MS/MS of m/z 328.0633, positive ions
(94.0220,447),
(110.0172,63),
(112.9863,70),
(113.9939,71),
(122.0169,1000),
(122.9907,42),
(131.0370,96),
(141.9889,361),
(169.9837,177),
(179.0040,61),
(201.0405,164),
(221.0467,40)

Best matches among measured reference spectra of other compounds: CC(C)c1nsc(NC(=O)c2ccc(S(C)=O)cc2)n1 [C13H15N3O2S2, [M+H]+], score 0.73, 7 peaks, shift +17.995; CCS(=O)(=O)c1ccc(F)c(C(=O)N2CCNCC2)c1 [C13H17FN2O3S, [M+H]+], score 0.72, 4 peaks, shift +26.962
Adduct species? [M+H]+
Possible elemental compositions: C12H13F4NO3S (+2.4 ppm), C9H18ClN5O2S2 (-9.2 ppm), C15H16ClFNO2P (-9.5 ppm); 80 CHNOPSFCl formulas within 10 ppm
Determine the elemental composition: C12H13F4NO3S
Substructure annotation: amide, sulfone, benzene ring, trifluoromethyl, aryl fluoride
Resolved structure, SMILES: CC(C)S(=O)(=O)c1ccc(F)c(C(=O)NCC(F)(F)F)c1
Which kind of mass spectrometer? Bruker timsTOF Pro 2
Which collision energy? 60 eV
CCS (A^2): 169.6
